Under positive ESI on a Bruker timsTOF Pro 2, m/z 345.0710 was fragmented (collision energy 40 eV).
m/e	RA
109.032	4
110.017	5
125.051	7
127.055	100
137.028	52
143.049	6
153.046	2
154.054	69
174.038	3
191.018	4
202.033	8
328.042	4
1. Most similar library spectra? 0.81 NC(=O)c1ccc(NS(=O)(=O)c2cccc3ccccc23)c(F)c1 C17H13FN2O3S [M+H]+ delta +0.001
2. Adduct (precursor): [M+H]+
3. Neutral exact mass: 344.0631
4. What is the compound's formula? C17H13FN2O3S
5. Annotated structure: NC(=O)c1ccc(NS(=O)(=O)c2cccc3ccccc23)cc1F
